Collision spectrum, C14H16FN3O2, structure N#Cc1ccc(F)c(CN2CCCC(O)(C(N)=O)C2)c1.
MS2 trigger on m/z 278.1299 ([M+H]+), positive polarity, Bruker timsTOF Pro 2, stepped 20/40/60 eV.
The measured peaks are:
278.1304; 60 C14H17FN3O2+ / 260.1197; 5 C14H15FN3O+ / 243.0929; 5 C14H12FN2O+ / 233.1090; 42 C13H14FN2O+ / 163.0674; 4 C9H8FN2+ / 134.0405; 100 C8H5FN+ / 107.0294; 25 C7H4F+
Collision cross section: 164.0
